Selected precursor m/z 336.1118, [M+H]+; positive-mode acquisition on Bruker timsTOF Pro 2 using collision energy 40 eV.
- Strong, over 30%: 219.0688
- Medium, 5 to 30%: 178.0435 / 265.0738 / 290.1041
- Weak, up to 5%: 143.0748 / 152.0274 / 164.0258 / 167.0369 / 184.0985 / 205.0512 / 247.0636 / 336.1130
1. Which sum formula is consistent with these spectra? C16H18ClN3O3
2. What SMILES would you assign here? Cc1nn(-c2ccc(Cl)cc2)c(C)c1CC(=O)NC(C)C(=O)O
